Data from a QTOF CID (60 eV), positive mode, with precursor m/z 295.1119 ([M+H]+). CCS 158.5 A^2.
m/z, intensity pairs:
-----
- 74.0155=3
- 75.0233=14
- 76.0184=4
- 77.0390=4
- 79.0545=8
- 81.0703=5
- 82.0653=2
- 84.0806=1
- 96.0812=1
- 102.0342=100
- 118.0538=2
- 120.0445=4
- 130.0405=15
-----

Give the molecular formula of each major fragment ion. 102.0342 C7H4N+; 79.0545 C6H7+; 75.0233 C6H3+
Seeing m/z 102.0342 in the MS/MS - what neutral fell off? C7H15NO3S
Which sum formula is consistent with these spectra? C14H18N2O3S
Moieties: nitrile, sulfonamide, benzene ring
What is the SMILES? CN(CC1CCCCO1)S(=O)(=O)c1ccccc1C#N
